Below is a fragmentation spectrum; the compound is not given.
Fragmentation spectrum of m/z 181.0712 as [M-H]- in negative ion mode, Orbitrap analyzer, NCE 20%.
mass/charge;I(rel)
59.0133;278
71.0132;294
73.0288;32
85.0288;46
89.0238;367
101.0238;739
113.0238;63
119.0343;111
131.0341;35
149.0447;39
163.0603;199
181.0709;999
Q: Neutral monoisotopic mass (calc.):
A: 182.0790
Q: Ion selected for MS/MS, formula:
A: C6H13O6-
Q: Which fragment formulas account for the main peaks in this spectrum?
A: 101.0238 C4H5O3-, 89.0238 C3H5O3-, 71.0132 C3H3O2-
Q: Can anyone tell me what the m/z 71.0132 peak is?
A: C3H3O2-
Q: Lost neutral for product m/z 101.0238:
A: C2H8O3
Q: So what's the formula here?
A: C6H14O6
Q: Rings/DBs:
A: 0
Q: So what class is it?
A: Carbohydrates and carbohydrate conjugates
Q: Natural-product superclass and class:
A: Carbohydrates > Saccharides > Monosaccharides
Q: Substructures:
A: alcohol
Q: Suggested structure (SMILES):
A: C(O)(CO)C(O)C(O)C(O)CO
Q: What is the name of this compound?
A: Allitol
